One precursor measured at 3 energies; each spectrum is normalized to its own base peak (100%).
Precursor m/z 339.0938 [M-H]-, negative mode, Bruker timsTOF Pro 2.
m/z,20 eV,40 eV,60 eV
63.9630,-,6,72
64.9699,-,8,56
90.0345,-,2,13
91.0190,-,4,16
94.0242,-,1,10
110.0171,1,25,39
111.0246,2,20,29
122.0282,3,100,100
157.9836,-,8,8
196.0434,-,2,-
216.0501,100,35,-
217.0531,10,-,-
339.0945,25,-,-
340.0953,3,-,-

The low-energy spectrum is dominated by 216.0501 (C9H11FNO2S-), the high-energy spectrum by 122.0282 (C3H8NO2S-).
Fragmentation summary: 216.0501 C9H11FNO2S-, 122.0282 C3H8NO2S-, 64.9699 HO2S-, 63.9630 O2S-. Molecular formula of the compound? C14H17FN4O3S. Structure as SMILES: CC(C)NS(=O)(=O)c1ccc(F)c(C(=O)Nc2cnn(C)c2)c1.
